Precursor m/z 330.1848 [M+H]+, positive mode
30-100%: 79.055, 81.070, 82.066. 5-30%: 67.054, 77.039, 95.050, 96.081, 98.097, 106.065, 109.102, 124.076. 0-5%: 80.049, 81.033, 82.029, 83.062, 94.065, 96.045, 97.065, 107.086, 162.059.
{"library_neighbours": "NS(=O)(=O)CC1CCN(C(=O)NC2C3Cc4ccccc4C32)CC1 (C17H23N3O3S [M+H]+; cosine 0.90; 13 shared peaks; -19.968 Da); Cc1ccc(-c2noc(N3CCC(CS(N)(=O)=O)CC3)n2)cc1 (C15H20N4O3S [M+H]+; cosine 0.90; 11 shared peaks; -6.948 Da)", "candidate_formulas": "C15H27N3O3S (+0.6 ppm), C20H24FNO2 (-4.8 ppm), C15H27F4NS (-7.6 ppm); 31 CHNOPSFCl formulas within 10 ppm", "formula": "C15H27N3O3S", "fragments": "106.065 C7H8N+, 98.097 C6H12N+, 96.081 C6H10N+, 95.050 C6H7O+, 82.066 C5H8N+, 81.070 C6H9+, 79.055 C6H7+, 77.039 C6H5+", "groups": "sulfonamide; urea; piperidine", "smiles": "NS(=O)(=O)CC1CCN(C(=O)NCC2(C3CC3)CCC2)CC1", "instrument": "Bruker timsTOF Pro 2", "collision_energy": "60 eV", "ccs": "176.9"}
